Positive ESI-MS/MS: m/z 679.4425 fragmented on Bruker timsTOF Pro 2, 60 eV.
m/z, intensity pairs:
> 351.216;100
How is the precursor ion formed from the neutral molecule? [2M+Na]+
Neutral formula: C19H28N4O
Key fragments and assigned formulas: 351.216 C19H28N4NaO+
double_bond_equivalents: 8
Structure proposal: CC1CCN(CC(=O)NCc2nc3ccccc3n2C(C)C)CC1
